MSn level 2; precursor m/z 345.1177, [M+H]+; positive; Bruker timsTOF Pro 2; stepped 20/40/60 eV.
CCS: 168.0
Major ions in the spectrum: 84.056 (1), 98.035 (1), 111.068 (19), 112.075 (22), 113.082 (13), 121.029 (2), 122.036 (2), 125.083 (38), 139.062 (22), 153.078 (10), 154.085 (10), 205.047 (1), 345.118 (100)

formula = C14H15F3N4O3
rdbe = 8
groups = amide; benzene ring; trifluoromethyl
smiles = Cc1nc(NC(=O)COc2ccccc2OCC(F)(F)F)n(C)n1
